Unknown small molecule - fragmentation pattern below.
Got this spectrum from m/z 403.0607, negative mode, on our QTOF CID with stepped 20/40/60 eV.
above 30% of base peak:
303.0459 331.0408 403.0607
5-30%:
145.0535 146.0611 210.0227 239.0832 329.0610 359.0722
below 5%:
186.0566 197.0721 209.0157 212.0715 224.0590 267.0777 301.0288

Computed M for [M-H]-: 403.0607 + 1.0073 = 404.0680
Taking C18H16N2O7S from the 250 candidates at 10 ppm (+0.4 ppm error, RDBE 12).
Identify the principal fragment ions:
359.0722 C17H15N2O5S-, loss of carbon dioxide (CO2)
331.0408 C15H11N2O5S-, loss of C3H4O2
329.0610 C16H13N2O4S-, loss of C2H2O3
303.0459 C14H11N2O4S-, loss of C4H4O3
210.0227 C9H8NO3S-, loss of C9H7NO4
146.0611 C9H8NO-, loss of C9H7NO6S
145.0535 C9H7NO-, loss of C9H8NO6S
Fragments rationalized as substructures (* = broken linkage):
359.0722 *c1cc2c(cc1NS(=O)(=O)c1ccc3c(c1)CC(=O)N3C)OCCO2
210.0227 *S(=O)(=O)c1ccc2c(c1)CC(=O)N2C
146.0611 *c1ccc2c(c1)CC(=O)N2C
145.0535 *c1ccc2c(c1)CC(=O)N2C
Annotated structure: 7-(1-methyl-2-oxo-2,3-dihydro-1H-indole-5-sulfonamido)-2,3-dihydro-1,4-benzodioxine-6-carboxylic acid (C18H16N2O7S), CN1C(=O)Cc2cc(S(=O)(=O)Nc3cc4c(cc3C(=O)O)OCCO4)ccc21
